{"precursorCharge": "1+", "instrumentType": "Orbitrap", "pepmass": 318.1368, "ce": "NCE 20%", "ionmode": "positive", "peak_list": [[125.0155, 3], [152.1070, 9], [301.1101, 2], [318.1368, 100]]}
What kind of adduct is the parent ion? [M+H]+. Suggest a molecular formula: C17H20ClN3O. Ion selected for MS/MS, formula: C17H21ClN3O+. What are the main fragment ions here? 125.0155 C7H6Cl+. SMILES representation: Clc1ccc(Cc2noc(CC3CC4CCC(C3)N4)n2)cc1.
